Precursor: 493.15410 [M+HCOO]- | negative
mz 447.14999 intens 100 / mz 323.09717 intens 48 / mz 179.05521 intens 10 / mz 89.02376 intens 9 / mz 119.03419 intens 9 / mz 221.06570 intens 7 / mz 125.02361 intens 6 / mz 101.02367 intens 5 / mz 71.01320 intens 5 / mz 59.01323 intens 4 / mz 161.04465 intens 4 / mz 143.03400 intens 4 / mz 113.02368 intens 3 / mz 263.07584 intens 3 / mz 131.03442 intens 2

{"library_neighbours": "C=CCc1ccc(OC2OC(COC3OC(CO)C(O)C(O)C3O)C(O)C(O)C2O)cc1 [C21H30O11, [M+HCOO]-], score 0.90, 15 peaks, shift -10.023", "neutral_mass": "448.1581", "candidate_formulas": "C20H30Cl2F4O2 (0.0 ppm), C18H25N8O2PS (0.0 ppm), C18H35Cl2FN2OS2 (+1.6 ppm), C24H22ClFN6 (-4.4 ppm), C19H28O12 (-4.9 ppm); 124 CHNOPSFCl formulas within 5 ppm", "formula": "C19H28O12", "fragments": "447.14999 C19H27O12-; 323.09717 C12H19O10-; 179.05521 C6H11O6-; 119.03419 C4H7O4-; 89.02376 C3H5O3-", "class": "Organooxygen compounds", "smiles": "C1(O)C(CO)OC(OCC2OC(Oc3cc(C)cc(O)c3)C(O)C(O)C2O)C(O)C1O", "name": "Orcinol gentiobioside", "main_family": "Hypoxidaceae", "instrument": "Orbitrap ID-X", "collision_energy": "NCE 20%"}
